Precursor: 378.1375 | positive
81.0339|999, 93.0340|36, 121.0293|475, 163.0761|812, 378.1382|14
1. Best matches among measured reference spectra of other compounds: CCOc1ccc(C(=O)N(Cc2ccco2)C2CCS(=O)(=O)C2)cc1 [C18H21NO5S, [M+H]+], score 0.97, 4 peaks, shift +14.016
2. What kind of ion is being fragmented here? [M+H]+
3. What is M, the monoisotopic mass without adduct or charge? 377.1297
4. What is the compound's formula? C19H23NO5S
5. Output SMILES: O=S1(=O)CCC(N(Cc2ccco2)C(=O)c2ccc(OCCC)cc2)C1
6. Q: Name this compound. N-(1,1-dioxo-1lambda6-thiolan-3-yl)-N-[(furan-2-yl)methyl]-4-propoxybenzamide
7. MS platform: Bruker timsTOF Pro 2
8. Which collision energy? 20/40/60 eV combined
9. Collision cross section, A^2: 191.8
